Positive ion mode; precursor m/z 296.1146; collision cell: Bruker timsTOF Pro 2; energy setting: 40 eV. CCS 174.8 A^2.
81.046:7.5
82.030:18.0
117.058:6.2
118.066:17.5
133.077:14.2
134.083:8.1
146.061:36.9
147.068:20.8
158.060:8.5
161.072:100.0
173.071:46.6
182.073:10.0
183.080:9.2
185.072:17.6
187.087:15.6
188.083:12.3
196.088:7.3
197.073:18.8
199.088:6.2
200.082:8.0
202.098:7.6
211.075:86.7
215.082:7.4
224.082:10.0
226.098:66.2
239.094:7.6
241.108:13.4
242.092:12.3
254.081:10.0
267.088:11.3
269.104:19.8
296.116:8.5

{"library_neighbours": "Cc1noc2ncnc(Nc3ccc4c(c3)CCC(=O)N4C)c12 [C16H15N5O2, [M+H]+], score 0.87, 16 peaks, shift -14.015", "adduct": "[M+H]+", "formula": "C15H13N5O2", "neutral_losses": "CHN (hydrogen cyanide) to 269.104", "smiles": "Cc1noc2ncnc(Nc3ccc4c(c3)CC(=O)N4C)c12"}
